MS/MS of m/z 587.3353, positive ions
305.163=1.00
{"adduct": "[2M+Na]+", "formula": "C18H22N2O", "instrument": "Bruker timsTOF Pro 2", "collision_energy": "20/40/60 eV combined", "ccs": "237.3"}
